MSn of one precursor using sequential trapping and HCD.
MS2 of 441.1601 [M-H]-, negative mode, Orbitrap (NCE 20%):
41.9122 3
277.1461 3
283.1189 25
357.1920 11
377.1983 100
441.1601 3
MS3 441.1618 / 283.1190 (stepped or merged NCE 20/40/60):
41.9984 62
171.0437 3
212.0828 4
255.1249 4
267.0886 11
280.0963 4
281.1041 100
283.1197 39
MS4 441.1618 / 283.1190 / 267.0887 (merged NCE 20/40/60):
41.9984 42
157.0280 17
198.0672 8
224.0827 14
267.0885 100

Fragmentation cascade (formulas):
C19H26FN4O5S-, minus C4H11FO3S gives C15H15N4O2-, minus CH4 gives C14H11N4O2-
1. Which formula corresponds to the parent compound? C19H27FN4O5S
2. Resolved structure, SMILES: C(=O)(OC(C)(C)C)N1CCCC(C(=O)Nc2cc3c(cc2F)N(C)S(=O)(=O)N3C)C1
